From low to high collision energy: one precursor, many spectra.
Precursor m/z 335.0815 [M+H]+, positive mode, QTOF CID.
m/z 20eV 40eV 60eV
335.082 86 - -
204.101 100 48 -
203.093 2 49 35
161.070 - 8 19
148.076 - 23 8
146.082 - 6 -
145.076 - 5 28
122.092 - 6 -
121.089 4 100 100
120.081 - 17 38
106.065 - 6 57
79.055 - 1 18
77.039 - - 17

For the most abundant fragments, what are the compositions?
203.093 C10H11N4O+, 121.089 C8H11N+, 120.081 C8H10N+, 106.065 C7H8N+, 79.055 C6H7+, 77.039 C6H5+
What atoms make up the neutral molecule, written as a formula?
C14H14N4O4S
Deduced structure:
c1occc1S(=O)(=O)Nc1nnc(-c2cccc(N(C)C)c2)o1
